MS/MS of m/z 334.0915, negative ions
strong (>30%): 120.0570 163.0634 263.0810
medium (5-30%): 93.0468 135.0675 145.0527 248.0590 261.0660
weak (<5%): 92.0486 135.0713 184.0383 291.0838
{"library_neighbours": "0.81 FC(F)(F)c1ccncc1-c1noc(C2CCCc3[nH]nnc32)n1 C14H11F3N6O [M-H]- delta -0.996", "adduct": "[M-H]-", "candidate_formulas": "C15H12F3N5O (-1.8 ppm), C12H13N7O5 (+2.9 ppm), C12H21F4NOS2 (-3.9 ppm), C15H18ClN5S (+4.9 ppm), C16H17NO7 (-5.1 ppm); 73 CHNOPSFCl formulas within 10 ppm", "formula": "C15H12F3N5O", "precursor_ion": "C15H11F3N5O-", "smiles": "FC(F)(F)c1cccc(-c2noc(C3CCCc4[nH]nnc43)n2)c1", "instrument": "Bruker timsTOF Pro 2", "collision_energy": "40 eV", "ccs": "174.9"}
